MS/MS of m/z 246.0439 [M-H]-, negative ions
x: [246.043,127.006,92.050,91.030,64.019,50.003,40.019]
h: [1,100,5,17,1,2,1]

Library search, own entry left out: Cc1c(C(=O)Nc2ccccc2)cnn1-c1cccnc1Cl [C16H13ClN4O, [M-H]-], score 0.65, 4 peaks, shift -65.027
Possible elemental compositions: C12H10ClN3O (-0.3 ppm), C9H13NO5S (-1.1 ppm), C5H9F4N5S (-1.2 ppm), C10H14FNOS2 (+4.4 ppm); 11 CHNOPSFCl formulas within 5 ppm
Which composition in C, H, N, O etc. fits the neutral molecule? C12H10ClN3O
The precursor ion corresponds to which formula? C12H9ClN3O-
What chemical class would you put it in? Pyridines and derivatives / Halopyridines
Does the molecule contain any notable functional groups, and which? urea; benzene ring; pyridine; aryl chloride
Library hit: Forchlorfenuron
Compound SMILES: O=C(Nc1ccccc1)Nc1ccnc(Cl)c1
Instrument: Orbitrap ID-X
Which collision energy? stepped or merged NCE 15/20/60
